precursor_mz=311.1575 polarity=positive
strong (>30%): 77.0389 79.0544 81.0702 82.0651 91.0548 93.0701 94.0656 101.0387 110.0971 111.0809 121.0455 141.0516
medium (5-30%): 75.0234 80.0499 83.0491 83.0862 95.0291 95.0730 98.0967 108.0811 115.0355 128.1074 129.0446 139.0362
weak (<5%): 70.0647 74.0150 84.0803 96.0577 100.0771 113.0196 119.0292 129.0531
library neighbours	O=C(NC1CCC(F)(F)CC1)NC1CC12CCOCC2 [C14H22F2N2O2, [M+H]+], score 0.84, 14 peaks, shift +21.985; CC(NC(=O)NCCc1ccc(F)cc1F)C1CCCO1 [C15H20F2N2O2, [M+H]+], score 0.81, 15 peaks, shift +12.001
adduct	[M+H]+
candidate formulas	C16H20F2N2O2 (+3.0 ppm), C10H23ClN6O3 (-5.8 ppm), C11H23FN4O3S (+8.8 ppm); 28 CHNOPSFCl formulas within 10 ppm
formula	C16H20F2N2O2
fragments	141.0516 C8H7F2+; 111.0809 C7H11O+; 101.0387 C8H5+; 93.0701 C7H9+; 82.0651 C5H8N+; 81.0702 C6H9+; 79.0544 C6H7+; 77.0389 C6H5+
diagnostic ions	77.0389 = phenyl
smiles	O=C(NCCc1cccc(F)c1F)NC1CC12CCOCC2
name	1-[2-(2,3-difluorophenyl)ethyl]-3-{6-oxaspiro[2.5]octan-1-yl}urea
instrument	Bruker timsTOF Pro 2
collision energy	60 eV
ccs	164.9
